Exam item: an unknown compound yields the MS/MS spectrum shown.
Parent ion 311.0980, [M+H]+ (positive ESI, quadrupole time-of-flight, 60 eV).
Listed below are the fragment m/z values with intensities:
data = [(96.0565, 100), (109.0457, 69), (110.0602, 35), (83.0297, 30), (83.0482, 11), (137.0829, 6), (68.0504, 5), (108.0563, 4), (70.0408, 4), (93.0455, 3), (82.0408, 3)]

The [M+H]+ assignment implies a neutral mass of 311.0980 - 1.0073 = 310.0907 Da.
Formula: C13H15FN4O2S, +2.4 ppm, RDBE 8 (one of 57 candidates at 10 ppm).
MS2 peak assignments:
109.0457 C7H6F+, loss of C6H10N4O2S; fluorobenzyl
70.0408 C2H4N3+, loss of C11H12FNO2S
68.0504 C4H6N+, loss of C9H10FN3O2S
Cleaved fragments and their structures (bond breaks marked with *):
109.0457 *c1cc(C)cc(F)c1
70.0408 *c1nnc[nH]1
68.0504 *C1CCN(*)C1
Verdict: 3-[1-(3-fluoro-5-methylbenzenesulfonyl)pyrrolidin-3-yl]-4H-1,2,4-triazole, formula C13H15FN4O2S, SMILES Cc1cc(F)cc(S(=O)(=O)N2CCC(c3nnc[nH]3)C2)c1.
Stereochemistry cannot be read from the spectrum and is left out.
